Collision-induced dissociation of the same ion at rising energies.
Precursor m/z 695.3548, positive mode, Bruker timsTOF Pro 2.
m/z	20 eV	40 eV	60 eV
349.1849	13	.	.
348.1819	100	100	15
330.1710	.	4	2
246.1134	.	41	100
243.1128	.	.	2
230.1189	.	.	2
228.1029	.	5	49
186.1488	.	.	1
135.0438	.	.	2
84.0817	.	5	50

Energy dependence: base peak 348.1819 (C19H26NO5+) at low CE -> 246.1134 (C14H16NO3+) at high CE.
{"adduct": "[2M+H]+", "fragments": "348.1819 C19H26NO5+, 246.1134 C14H16NO3+, 228.1029 C14H14NO2+, 84.0817 C5H10N+", "formula": "C19H25NO5", "smiles": "O=C(O)c1cccc(CC(=O)N2CCC(OCC3CCCO3)CC2)c1", "name": "3-(2-oxo-2-{4-[(oxolan-2-yl)methoxy]piperidin-1-yl}ethyl)benzoic acid"}
